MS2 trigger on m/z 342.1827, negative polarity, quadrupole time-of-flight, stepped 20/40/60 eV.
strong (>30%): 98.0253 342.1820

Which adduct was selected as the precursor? [M-H]-
Possible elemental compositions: C11H27ClFN7O2 (+0.3 ppm), C19H25N3O3 (+1.1 ppm), C16H29N3O3S (-8.7 ppm); 38 CHNOPSFCl formulas within 10 ppm
Best-fit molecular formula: C19H25N3O3
Which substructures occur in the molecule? amide, imide, aniline nitrogen, benzene ring
Suggested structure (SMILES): O=C(CCN1C(=O)CCC1=O)Nc1cccc(N2CCCCCC2)c1
Proposed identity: N-[3-(azepan-1-yl)phenyl]-3-(2,5-dioxopyrrolidin-1-yl)propanamide
